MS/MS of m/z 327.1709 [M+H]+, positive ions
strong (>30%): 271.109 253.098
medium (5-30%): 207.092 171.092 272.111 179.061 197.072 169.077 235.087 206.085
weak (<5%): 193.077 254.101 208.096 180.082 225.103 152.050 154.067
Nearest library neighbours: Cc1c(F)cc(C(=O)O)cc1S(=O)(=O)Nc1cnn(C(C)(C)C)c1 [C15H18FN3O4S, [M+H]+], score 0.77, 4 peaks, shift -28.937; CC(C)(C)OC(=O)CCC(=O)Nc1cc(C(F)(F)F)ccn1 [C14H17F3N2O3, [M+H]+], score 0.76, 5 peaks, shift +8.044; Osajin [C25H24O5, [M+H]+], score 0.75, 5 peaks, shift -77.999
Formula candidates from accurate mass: C14H25F3N2OS (-1.1 ppm), C19H22N2O3 (+1.8 ppm), C17H24F2N2S (+2.4 ppm); 38 CHNOPSFCl formulas within 10 ppm
Which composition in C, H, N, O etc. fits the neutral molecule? C19H22N2O3
Major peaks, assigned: 271.109 C15H15N2O3+; 253.098 C15H13N2O2+; 235.087 C15H11N2O+; 207.092 C14H11N2+; 197.072 C12H9N2O+; 179.061 C12H7N2+; 171.092 C11H11N2+; 169.077 C11H9N2+
Top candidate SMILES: CC(C)(C)OC(=O)CCC(=O)Nc1ccccc1-c1ccncc1
Which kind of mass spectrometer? Bruker timsTOF Pro 2
Which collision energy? 20/40/60 eV combined
CCS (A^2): 179.0
